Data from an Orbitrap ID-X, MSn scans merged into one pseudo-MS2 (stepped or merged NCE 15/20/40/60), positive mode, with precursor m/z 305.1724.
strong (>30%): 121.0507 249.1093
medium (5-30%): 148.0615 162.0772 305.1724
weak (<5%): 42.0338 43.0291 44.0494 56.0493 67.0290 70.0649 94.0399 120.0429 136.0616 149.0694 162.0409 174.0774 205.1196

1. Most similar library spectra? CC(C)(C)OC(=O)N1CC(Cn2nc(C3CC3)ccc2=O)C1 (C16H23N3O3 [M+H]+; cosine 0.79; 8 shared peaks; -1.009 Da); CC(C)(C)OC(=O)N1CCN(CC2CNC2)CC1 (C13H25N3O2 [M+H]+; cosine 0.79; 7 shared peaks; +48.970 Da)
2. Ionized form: [M+H]+
3. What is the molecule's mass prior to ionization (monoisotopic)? 304.1648
4. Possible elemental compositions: C14H20N6O2 (+1.1 ppm), C11H21FN6O3 (-2.6 ppm), C19H25FS (-3.2 ppm), C13H25ClN4O2 (-4.9 ppm); 12 CHNOPSFCl formulas within 5 ppm
5. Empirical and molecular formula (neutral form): C14H20N6O2
6. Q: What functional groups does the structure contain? carbamate
7. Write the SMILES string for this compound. CN(C(=O)OC(C)(C)C)C1CN(c2ccc3nncn3n2)C1
